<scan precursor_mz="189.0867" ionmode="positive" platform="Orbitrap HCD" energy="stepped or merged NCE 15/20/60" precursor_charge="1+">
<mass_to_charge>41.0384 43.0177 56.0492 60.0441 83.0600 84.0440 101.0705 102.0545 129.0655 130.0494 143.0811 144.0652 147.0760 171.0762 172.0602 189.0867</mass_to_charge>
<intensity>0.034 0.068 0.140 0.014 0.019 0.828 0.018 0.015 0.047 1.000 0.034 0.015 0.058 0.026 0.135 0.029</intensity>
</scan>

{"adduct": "[M+H]+", "candidate_formulas": "C7H12N2O4 (-1.5 ppm)", "formula": "C7H12N2O4", "fragments": "172.0602 C7H10NO4+, 130.0494 C5H8NO3+, 84.0440 C4H6NO+, 56.0492 C3H6N+, 43.0177 C2H3O+", "np_class": "Amino acids and Peptides; Small peptides", "groups": "carboxylic acid; amide", "smiles": "CC(=O)NC(CCC(N)=O)C(=O)O", "name": "N-Acetyl-L-glutamine"}
